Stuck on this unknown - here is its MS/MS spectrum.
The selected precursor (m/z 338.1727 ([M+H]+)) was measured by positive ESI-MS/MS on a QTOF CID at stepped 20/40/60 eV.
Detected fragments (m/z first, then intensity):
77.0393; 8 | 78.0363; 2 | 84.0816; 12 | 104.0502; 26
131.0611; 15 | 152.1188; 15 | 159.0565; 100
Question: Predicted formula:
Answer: C17H19N7O
Question: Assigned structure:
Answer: Cc1cc(C(=O)N2CCCC(n3cccn3)C2)ccc1-n1cnnn1
